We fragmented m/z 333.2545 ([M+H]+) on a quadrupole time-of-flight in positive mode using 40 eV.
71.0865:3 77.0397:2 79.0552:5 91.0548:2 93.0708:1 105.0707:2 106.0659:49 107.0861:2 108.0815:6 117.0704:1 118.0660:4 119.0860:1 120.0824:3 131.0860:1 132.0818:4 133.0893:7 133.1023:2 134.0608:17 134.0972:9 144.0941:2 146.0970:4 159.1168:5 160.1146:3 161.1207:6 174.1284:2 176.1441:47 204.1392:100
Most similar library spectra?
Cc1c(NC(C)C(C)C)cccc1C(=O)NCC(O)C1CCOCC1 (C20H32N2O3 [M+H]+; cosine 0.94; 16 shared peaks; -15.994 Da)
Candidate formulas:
C20H32N2O2 (+2.5 ppm), C19H37ClO2 (-3.0 ppm), C25H32 (-9.6 ppm), C18H31F3N2 (+9.9 ppm); 11 CHNOPSFCl formulas within 10 ppm
Assigned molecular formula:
C20H32N2O2
Peak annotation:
204.1392 C13H18NO+, 176.1441 C12H18N+, 161.1207 C11H15N+, 134.0972 C9H12N+, 134.0608 C8H8NO+, 133.0893 C9H11N+, 108.0815 C7H10N+, 106.0659 C7H8N+
Give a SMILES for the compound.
Cc1c(NC(C)C(C)C)cccc1C(=O)NC(C)C1CCCOC1
Record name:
2-methyl-3-[(3-methylbutan-2-yl)amino]-N-[1-(oxan-3-yl)ethyl]benzamide
